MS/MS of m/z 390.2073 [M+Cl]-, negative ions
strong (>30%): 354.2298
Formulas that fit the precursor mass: C12H31ClFN9 (+1.1 ppm), C20H29N5O (+1.9 ppm), C18H34N3O2P (-2.7 ppm), C19H34ClN3O (-3.2 ppm), C20H37NS2 (+3.3 ppm); 9 CHNOPSFCl formulas within 5 ppm
Write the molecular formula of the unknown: C20H29N5O
Determine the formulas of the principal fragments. 354.2298 C20H28N5O-
Neutral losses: ClH (hydrogen chloride) to 354.2298
How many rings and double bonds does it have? 9
Report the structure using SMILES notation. CCCc1cc(NC(=O)N2Cc3ccccc3N(C)CC2CC)n(C)n1
MS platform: Orbitrap ID-X
CE: stepped or merged NCE 15/20/60
